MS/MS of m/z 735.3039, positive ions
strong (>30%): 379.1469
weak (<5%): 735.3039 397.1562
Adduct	[2M+Na]+
Formula	C15H19F3N6O
Instrument	Bruker timsTOF Pro 2
Collision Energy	20 eV
Ccs	286.7
